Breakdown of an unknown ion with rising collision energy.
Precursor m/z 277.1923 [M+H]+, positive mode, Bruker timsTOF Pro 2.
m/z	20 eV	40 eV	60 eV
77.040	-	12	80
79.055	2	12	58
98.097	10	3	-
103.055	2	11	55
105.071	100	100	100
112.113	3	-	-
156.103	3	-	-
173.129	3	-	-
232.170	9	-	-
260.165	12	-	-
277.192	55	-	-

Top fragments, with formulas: 260.165 C16H22NO2+; 105.071 C8H9+; 103.055 C8H7+; 79.055 C6H7+; 77.040 C6H5+
Top-ranked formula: C16H24N2O2
Top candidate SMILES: CC1CC(N)CCN1C(=O)COCCc1ccccc1
